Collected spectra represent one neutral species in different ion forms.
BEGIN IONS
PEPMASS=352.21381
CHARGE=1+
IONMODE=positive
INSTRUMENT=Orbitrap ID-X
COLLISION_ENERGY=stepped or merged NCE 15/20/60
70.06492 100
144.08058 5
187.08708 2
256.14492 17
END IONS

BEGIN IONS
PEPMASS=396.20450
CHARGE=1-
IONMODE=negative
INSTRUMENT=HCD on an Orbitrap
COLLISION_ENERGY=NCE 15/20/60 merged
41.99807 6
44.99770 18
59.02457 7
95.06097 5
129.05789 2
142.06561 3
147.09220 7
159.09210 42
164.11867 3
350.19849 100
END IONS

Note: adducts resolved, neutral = 351.2065 from 352.21381 as [M+H]+, 351.2063 from 396.20450 as [M+HCOO]-.
Candidate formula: C20H25N5O. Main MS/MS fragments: from the [M+H]+ precursor, 256.14492 C15H18N3O+; 144.08058 C10H10N+; 70.06492 C4H8N+. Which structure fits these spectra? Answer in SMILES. Cc1n[nH]c(C)c1C1CCCN1C(=O)NCCc1c[nH]c2ccccc12.
